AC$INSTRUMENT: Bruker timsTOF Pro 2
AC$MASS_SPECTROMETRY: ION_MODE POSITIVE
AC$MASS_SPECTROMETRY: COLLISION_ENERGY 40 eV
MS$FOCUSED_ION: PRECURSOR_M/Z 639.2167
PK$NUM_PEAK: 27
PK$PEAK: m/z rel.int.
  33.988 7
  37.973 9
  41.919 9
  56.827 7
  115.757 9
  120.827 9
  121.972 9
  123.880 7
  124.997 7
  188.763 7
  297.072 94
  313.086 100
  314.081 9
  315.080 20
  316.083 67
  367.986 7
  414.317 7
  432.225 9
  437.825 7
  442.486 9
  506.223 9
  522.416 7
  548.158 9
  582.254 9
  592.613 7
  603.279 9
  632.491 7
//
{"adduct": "[2M+H]+", "neutral_mass": "319.1042", "formula": "C17H18FNO2S", "fragments": "33.988 H2S+", "smiles": "c1ccc(F)cc1CN(C)C(=O)Cc1ccc(S(C)=O)cc1", "name": "N-[(3-fluorophenyl)methyl]-2-(4-methanesulfinylphenyl)-N-methylacetamide"}
